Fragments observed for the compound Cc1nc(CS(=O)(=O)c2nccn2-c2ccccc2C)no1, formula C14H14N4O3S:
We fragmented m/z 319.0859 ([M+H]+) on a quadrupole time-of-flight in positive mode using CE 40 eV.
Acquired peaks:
    107.0501;113
    116.0504;227
    117.0580;175
    118.0659;262
    130.0659;292
    146.0612;106
    156.0692;117
    157.0766;463 C10H9N2+
    159.0926;999 C10H11N2+
    175.0333;351 C9H7N2S+
    177.0489;119 C9H9N2S+
    186.1032;101
    187.0333;352 C10H7N2S+
    205.0440;358 C10H9N2OS+
